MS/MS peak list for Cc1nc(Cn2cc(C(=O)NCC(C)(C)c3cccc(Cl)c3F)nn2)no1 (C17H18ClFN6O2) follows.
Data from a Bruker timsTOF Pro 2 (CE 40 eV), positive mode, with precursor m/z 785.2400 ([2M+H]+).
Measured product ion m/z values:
  (393.1238, 100%) "C17H19ClFN6O2+"
  (164.0458, 47%)
  (294.0427, 10%)
  (185.0524, 7%) "C10H11ClF+"
  (143.0057, 6%)
  (139.0630, 4%)
  (138.0664, 4%)
  (122.0359, 4%)
CCS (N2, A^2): 264.1
